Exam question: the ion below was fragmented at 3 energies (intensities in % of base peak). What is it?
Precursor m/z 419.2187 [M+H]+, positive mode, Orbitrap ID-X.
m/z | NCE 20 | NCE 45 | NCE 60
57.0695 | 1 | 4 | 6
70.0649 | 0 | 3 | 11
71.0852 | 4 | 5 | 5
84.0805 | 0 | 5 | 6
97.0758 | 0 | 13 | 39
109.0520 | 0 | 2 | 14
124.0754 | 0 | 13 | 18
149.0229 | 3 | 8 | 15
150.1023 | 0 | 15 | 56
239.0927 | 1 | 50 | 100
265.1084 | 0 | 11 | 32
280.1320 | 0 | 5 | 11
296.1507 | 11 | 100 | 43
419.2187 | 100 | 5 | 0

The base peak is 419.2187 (C23H27N6O2+) when the collision energy is low and 239.0927 (C13H11N4O+) when it is high.
{"formula": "C23H26N6O2", "smiles": "c1(OC)ccccc1NC(=O)Nc1cccc(-c2ccc(N3CCN(C)CC3)nn2)c1"}
